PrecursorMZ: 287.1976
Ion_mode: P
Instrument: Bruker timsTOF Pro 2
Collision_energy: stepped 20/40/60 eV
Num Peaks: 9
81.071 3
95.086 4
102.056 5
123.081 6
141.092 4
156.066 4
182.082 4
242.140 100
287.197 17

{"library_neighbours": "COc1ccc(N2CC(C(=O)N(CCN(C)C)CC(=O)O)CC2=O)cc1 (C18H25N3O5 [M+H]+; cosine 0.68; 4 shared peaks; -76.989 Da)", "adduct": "[M+H]+", "formula": "C14H26N2O4", "smiles": "CC1CCC(CCC(=O)N(CCN(C)C)CC(=O)O)O1"}
